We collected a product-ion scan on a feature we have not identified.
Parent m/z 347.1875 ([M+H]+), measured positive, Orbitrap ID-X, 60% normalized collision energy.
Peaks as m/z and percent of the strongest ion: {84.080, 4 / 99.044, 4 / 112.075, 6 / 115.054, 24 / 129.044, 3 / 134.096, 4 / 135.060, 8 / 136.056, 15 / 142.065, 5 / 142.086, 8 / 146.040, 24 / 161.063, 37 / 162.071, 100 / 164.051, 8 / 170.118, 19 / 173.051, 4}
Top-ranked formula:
C18H23FN4O2
Predicted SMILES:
CCOC(=O)C1CCN(Cc2nnn(-c3ccc(F)cc3)c2C)CC1
State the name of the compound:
ETHYL 1-{[1-(4-FLUOROPHENYL)-5-METHYL-1H-1,2,3-TRIAZOL-4-YL]METHYL}PIPERIDINE-4-CARBOXYLATE
